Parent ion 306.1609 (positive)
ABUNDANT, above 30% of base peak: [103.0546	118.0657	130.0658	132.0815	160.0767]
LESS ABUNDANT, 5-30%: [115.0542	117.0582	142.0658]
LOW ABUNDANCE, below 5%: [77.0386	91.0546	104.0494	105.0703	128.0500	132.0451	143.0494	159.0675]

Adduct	[M+H]+
Candidate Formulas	C19H19N3O (+2.7 ppm), C14H19F4N3 (+6.9 ppm), C15H25ClFNO2 (-7.1 ppm), C12H16FN9 (+7.7 ppm), C10H22F3N3O4 (-8.6 ppm); 22 CHNOPSFCl formulas within 10 ppm
Formula	C19H19N3O
Fragments	160.0767 C10H10NO+; 130.0658 C9H8N+; 118.0657 C8H8N+
Rdbe	12
Groups	lactam, secondary amine, nitrile, benzene ring
Smiles	CC(NCC1CC(=O)Nc2ccccc21)c1cccc(C#N)c1
Instrument	Bruker timsTOF Pro 2
Collision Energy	40 eV
Ccs	173.0
